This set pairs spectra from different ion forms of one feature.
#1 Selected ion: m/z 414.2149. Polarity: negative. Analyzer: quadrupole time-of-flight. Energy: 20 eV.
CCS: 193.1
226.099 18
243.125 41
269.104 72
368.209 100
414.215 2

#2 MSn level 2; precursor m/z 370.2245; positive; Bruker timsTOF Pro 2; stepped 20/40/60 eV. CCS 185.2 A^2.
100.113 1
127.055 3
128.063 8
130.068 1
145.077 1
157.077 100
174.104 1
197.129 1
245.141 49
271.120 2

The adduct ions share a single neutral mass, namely 369.2167 from 414.2149 as [M+HCOO]-; 369.2172 from 370.2245 as [M+H]+.
1. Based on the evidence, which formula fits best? C20H27N5O2
2. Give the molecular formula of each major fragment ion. from the [M+HCOO]- precursor, 368.209 C20H26N5O2-, 269.104 C14H13N4O2-, 243.125 C13H15N4O-, 226.099 C13H12N3O-
3. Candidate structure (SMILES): O=C(CCNC(=O)NC1CCCCC1)NCc1ccc(-c2ccn[nH]2)cc1
